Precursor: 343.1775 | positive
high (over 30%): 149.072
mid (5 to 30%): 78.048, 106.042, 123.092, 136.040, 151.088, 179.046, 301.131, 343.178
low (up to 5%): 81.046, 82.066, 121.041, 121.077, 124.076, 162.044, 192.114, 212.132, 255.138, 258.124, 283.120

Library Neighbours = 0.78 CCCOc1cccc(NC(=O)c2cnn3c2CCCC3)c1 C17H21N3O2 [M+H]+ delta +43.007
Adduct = [M+H]+
Neutral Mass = 342.1692
Formula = C18H22N4O3
Smiles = CC(C)N(Cc1ccc([N+](=O)[O-])cc1)C(=O)c1cnn2c1CCCC2
Instrument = Bruker timsTOF Pro 2
Collision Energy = 40 eV
Ccs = 183.7
